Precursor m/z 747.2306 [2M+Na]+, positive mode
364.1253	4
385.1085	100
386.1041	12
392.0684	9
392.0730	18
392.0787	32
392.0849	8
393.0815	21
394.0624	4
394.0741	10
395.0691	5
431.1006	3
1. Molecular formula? C17H16F2N4O3
2. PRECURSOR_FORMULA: C34H32F4N8NaO6+
3. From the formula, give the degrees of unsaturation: 11
4. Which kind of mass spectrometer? Bruker timsTOF Pro 2
5. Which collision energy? 20 eV
6. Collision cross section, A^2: 244.2
